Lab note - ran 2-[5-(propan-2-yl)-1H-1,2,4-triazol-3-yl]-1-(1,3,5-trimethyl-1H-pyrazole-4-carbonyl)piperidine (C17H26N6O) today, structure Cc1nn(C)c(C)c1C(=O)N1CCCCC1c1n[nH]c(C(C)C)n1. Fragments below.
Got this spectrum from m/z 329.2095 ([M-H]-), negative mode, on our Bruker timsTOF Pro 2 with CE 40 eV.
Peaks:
[329.210,3.1] (C17H25N6O-), [176.119,100.0] (C10H14N3-), [164.120,20.7] (C9H14N3-), [160.089,24.9] (C9H10N3-), [152.083,12.5] (C7H10N3O-), [149.094,4.9] (C8H11N3-), [134.072,2.5] (C7H8N3-), [123.080,4.1]
Ion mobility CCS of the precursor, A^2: 191.3
